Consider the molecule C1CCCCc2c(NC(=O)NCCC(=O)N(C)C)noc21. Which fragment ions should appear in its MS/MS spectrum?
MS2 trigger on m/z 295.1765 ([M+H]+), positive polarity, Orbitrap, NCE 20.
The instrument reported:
100.076, 136 C5H10NO+;
117.102, 1000 C5H13N2O+;
143.081, 41 C6H11N2O2+;
153.102, 189 C8H13N2O+;
179.082, 206 C9H11N2O2+;
250.119, 122 C12H16N3O3+;
295.177, 44 C14H23N4O3+
